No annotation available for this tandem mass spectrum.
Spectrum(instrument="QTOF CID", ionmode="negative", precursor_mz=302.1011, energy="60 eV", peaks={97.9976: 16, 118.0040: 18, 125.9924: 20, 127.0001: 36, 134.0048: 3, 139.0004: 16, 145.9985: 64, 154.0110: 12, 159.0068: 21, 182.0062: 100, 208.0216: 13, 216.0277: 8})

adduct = [M-H]-
formula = C14H16F3NO3
smiles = c1(F)c(F)cc(C(=O)N(C)CC2CCCCO2)c(F)c1O
name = 2,4,5-trifluoro-3-hydroxy-N-methyl-N-[(oxan-2-yl)methyl]benzamide
